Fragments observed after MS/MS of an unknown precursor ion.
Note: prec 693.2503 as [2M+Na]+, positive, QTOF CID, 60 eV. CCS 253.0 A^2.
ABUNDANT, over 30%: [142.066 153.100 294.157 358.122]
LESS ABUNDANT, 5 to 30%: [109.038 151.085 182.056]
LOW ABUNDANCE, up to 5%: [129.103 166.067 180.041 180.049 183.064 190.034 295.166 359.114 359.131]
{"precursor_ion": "C32H42N6NaO6S2+", "fragments": "153.100 C6H14N2NaO+; 151.085 C6H12N2NaO+; 142.066 C5H13NNaS+; 109.038 C3H6N2NaO+", "formula": "C16H21N3O3S", "groups": "amide; sulfonamide; benzene ring; pyridine", "smiles": "c1ccnc2c(CS(=O)(=O)N(CC(N)=O)CC(C)C)cccc12"}
